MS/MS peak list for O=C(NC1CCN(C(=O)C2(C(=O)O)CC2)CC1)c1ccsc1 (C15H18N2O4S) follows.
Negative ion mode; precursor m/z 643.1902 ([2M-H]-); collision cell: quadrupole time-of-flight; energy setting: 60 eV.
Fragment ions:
x:82.995, y:100 | x:137.076, y:8 | x:277.102, y:97
Collision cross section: 245.7
